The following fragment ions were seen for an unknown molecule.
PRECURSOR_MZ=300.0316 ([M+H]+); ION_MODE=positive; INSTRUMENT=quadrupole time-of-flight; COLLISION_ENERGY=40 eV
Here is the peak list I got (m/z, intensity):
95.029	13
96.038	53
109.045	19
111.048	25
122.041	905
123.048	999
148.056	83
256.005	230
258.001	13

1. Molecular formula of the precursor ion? C10H10F4NO3S+
2. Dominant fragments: 256.005 C8H6F4NO2S+, 123.048 C7H6FN+
3. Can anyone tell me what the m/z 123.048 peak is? C7H6FN+
4. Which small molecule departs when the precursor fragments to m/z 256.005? C2H4O
5. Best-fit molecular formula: C10H9F4NO3S
6. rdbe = 5
7. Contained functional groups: alcohol; aniline nitrogen; benzene ring; trifluoromethyl; aryl fluoride
8. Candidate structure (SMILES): C(F)(F)(F)S(=O)(=O)c1cc(F)ccc1N1CC(O)C1
